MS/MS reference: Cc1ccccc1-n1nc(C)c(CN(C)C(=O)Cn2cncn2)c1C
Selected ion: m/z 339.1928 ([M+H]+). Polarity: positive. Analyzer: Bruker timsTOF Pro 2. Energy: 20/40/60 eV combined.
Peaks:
• 91.055 → 3;
• 115.055 → 3;
• 130.066 → 3;
• 143.073 → 8;
• 157.088 → 6;
• 158.097 → 11;
• 167.073 → 2;
• 183.093 → 4;
• 184.099 → 4;
• 199.124 → 100
Collision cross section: 176.2
